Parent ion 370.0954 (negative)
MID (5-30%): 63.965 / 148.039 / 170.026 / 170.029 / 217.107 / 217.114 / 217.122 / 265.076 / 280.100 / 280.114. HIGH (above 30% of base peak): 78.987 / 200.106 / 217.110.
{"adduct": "[M+HCOO]-", "candidate_formulas": "C7H18ClF2N5O5 (+2.3 ppm), C15H19NO5S (-3.7 ppm), C10H18Cl2FN7 (-3.9 ppm), C7H19F3N5O2PS (+7.0 ppm), C7H19Cl2F2N7O (-7.5 ppm); 55 CHNOPSFCl formulas within 10 ppm", "formula": "C15H19NO5S", "fragments": "280.100 C14H18NO3S-; 170.029 C7H8NO2S-; 78.987 CH3O2S-", "smiles": "CC(CC(=O)Nc1cc(C(=O)O)cc(S(C)(=O)=O)c1)C1CC1", "instrument": "Bruker timsTOF Pro 2", "collision_energy": "40 eV", "ccs": "188.1"}
